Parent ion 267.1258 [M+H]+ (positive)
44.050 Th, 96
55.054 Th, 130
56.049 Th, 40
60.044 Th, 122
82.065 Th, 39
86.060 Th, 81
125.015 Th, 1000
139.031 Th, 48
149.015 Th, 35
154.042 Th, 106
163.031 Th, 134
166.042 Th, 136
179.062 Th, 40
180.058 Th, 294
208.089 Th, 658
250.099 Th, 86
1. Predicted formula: C14H19ClN2O
2. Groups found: amide, secondary amine, benzene ring, piperidine, aryl chloride
3. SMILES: CC(=O)NC1CCNC(Cc2ccc(Cl)cc2)C1
4. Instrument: Orbitrap ID-X
5. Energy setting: NCE 45%
